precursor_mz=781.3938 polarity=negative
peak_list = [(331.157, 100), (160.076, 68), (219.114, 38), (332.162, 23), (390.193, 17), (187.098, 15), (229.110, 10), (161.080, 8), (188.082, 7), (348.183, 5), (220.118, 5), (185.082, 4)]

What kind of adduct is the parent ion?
[2M-H]-
Based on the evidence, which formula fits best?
C22H25N5O2
Give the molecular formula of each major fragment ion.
390.193 C22H24N5O2-; 348.183 C20H22N5O-; 331.157 C20H19N4O-; 229.110 C12H13N4O-; 219.114 C12H15N2O2-; 160.076 C10H10NO-
Candidate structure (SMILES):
CC(=O)NC(CC(=O)NC(c1ccccc1)c1n[nH]c(C)n1)c1ccc(C)cc1
Instrument:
Bruker timsTOF Pro 2
Energy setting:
60 eV
Collision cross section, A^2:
281.1
